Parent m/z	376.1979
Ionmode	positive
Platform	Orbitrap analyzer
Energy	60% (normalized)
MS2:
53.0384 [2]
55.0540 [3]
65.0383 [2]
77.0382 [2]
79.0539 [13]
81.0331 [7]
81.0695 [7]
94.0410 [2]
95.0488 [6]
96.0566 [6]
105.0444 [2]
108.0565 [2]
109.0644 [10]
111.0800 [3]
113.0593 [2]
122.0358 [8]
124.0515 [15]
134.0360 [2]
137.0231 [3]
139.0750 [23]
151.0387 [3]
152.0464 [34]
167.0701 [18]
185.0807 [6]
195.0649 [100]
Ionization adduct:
[M+H]+
Uncharged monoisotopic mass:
375.1907
Annotated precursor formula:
C18H26N5O4+
Assigned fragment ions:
195.0649 C10H11O4+; 167.0701 C9H11O3+; 139.0750 C8H11O2+; 109.0644 C7H9O+; 81.0695 C6H9+
Calculated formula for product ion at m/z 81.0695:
C6H9+
Anyone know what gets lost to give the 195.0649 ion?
C8H15N5
Proposed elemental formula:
C18H25N5O4
Number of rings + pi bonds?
9
Compound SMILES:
C1CCC(n2nnnc2CNC(=O)c2cc(OC)c(OC)c(OC)c2)CC1
